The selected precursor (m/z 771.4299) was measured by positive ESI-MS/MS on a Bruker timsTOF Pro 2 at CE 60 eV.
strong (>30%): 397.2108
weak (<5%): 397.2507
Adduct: [2M+Na]+
Neutral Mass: 374.2206
Formula: C21H30N2O4
Fragments: 397.2108 C21H30N2NaO4+
